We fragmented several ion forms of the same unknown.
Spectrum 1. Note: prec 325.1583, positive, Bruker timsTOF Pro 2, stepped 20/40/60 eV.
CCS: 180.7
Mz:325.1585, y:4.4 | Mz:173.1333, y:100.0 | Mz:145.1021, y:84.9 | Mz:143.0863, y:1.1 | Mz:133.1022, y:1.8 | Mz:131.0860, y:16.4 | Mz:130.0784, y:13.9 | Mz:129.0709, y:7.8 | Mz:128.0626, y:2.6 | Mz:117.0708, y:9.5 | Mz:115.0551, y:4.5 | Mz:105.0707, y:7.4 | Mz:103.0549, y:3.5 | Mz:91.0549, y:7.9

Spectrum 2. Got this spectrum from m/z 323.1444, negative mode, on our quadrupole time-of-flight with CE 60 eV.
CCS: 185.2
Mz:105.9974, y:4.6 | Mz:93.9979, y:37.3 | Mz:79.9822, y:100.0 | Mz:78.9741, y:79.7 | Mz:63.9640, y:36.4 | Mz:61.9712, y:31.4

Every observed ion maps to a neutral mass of 324.1510 from 325.1583 as [M+H]+, 324.1517 from 323.1444 as [M-H]-.
FORMULA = C16H24N2O3S
FRAGMENTS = from the [M+H]+ precursor, 173.1333 C13H17+; 145.1021 C11H13+; 131.0860 C10H11+; 130.0784 C10H10+; 117.0708 C9H9+
NAME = 1-[4-(propan-2-yl)phenyl]-N-(2-sulfamoylethyl)cyclobutane-1-carboxamide
SMILES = CC(C)c1ccc(C2(C(=O)NCCS(N)(=O)=O)CCC2)cc1
